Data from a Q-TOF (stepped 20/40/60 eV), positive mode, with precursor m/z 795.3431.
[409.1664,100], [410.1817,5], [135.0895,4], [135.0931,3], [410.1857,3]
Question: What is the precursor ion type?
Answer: [2M+Na]+
Question: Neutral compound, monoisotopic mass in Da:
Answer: 386.1776
Question: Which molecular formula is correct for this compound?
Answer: C20H26N4O2S
Question: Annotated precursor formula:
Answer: C40H52N8NaO4S2+
Question: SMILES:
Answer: CC(C)(C#N)c1ccccc1CN(Cc1cn2c(n1)CCCC2)S(C)(=O)=O
